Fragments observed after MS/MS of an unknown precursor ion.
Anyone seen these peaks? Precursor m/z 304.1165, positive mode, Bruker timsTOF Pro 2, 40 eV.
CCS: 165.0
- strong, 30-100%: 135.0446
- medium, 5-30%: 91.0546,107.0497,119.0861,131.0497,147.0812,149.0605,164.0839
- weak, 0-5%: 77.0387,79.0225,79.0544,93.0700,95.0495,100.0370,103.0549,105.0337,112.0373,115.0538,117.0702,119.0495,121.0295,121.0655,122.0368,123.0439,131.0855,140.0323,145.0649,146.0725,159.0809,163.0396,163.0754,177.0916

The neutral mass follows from [M+H]+ as 304.1165 - 1.0073 = 303.1092 Da.
The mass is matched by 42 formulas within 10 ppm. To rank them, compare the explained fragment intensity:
C14H16F3NO3 +3.3 ppm, 100%
C10H15F2N7S +4.8 ppm, 100%
C12H13N7O3 +4.1 ppm, 99%
Tie-break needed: C14H16F3NO3 = C10H15F2N7S on fragment coverage. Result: C14H16F3NO3 (+3.3 ppm, RDBE 6).
Given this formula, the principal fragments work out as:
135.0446 C8H7O2+, loss of C6H10F3NO
131.0497 C9H7O+, loss of C5H10F3NO2
119.0861 C9H11+, loss of C5H6F3NO3
107.0497 C7H7O+, loss of C7H10F3NO2
91.0546 C7H7+, loss of C7H10F3NO3; benzyl/tropylium
Match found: C14H16F3NO3 / CC1(C)Cc2cccc(OCC(=O)NCC(F)(F)F)c2O1
